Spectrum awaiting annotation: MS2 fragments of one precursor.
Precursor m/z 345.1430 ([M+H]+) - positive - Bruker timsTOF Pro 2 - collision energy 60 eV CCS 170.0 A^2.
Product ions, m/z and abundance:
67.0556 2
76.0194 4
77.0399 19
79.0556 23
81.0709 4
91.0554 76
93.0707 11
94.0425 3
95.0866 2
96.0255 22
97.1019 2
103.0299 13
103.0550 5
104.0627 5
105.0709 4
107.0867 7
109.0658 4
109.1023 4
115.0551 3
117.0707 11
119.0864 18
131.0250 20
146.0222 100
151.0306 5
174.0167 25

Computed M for [M+H]+: 345.1430 - 1.0073 = 344.1357
Note: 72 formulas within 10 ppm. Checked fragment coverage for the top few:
C11H17FN8O4 +0.1 ppm, 100%
C16H19F3N2O3 +2.8 ppm, 100%
C16H22F2N2O2S -3.7 ppm, 100%
NOTE: C16H19F3N2O3 and C11H17FN8O4 tie on coverage -> reporting C16H19F3N2O3 (+2.8 ppm, RDBE 7)
My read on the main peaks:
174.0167 C7H3F3NO+, loss of C9H17NO2
151.0306 C7H4FN2O+, loss of C9H16F2O2
146.0222 C6H3F3N+, loss of C10H17NO3
109.1023 C8H13+, loss of C8H7F3N2O3
81.0709 C6H9+, loss of C10H11F3N2O3
Answer: C16H19F3N2O3, O=C(NCC12CCCC(CO)(CO1)C2)c1cccnc1C(F)(F)F
Spatial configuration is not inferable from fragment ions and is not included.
